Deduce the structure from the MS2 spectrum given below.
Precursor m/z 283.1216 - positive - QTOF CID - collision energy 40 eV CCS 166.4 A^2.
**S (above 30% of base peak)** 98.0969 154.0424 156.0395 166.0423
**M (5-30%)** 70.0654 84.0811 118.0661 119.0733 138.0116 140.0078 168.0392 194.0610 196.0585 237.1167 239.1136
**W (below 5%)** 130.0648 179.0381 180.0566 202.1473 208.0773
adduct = [M+H]+
formula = C14H19ClN2O2
smiles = c1cc(Cl)ccc1N1CCN(C(CC)C(=O)O)CC1
name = 2-[4-(4-chlorophenyl)piperazin-1-yl]butanoic acid
